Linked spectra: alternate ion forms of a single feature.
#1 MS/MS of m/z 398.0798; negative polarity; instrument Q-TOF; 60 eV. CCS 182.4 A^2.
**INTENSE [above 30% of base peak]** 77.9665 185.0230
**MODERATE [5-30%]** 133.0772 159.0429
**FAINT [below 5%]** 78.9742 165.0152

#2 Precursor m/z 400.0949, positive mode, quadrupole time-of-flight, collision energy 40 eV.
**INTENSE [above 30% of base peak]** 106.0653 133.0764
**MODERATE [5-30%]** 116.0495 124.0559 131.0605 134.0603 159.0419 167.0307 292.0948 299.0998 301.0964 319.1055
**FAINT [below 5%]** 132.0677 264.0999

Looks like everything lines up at 399.0871 from 398.0798 as [M-H]-, 399.0876 from 400.0949 as [M+H]+ neutral.
Which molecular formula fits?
C17H16F3N3O3S
Determine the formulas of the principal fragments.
from the [M-H]- precursor, 185.0230 C9H4F3O-; 159.0429 C8H6F3-; 133.0772 C8H9N2-; 78.9742 HNO2S-; 77.9665 NO2S-
Structure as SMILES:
NS(=O)(=O)N1CCc2ccc(NC(=O)Cc3cccc(C(F)(F)F)c3)cc21
